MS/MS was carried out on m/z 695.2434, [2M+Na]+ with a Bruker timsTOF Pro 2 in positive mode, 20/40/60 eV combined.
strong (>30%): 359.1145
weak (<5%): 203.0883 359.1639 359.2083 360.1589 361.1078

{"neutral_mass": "336.1256", "formula": "C15H20N4O3S", "precursor_ion": "C30H40N8NaO6S2+"}
